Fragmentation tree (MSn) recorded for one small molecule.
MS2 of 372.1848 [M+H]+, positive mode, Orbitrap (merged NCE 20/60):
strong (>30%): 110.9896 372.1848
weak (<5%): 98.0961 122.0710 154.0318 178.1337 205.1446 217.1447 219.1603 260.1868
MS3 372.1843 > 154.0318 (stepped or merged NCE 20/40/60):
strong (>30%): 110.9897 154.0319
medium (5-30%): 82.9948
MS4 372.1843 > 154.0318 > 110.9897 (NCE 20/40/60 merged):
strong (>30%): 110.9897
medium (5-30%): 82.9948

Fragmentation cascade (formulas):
C19H26N5OS+ -(C12H18N4)-> C7H8NOS+ -(C2H5N)-> C5H3OS+
Formula	C19H25N5OS
Smiles	C1CN(c2ccc(N3CCC(C)CC3)nn2)CCN1C(=O)c1cccs1
